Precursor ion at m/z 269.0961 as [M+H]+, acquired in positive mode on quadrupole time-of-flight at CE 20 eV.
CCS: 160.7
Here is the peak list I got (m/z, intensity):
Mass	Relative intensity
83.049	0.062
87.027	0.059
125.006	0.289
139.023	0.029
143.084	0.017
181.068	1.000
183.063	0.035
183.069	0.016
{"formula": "C12H16N2O3S", "smiles": "CC(C)C(Sc1ccc(O)cc1)C(=O)NC(N)=O"}
